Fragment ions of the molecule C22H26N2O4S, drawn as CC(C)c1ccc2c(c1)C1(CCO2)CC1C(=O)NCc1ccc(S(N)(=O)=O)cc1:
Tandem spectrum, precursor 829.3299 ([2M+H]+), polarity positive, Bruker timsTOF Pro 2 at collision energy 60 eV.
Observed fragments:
91.054=15% C7H7+, 187.076=100% C12H11O2+, 227.107=18% C15H15O2+, 229.123=15% C15H17O2+, 292.134=51% C19H18NO2+, 308.129=16%, 334.181=30% C22H24NO2+, 356.095=39% C19H18NO4S+
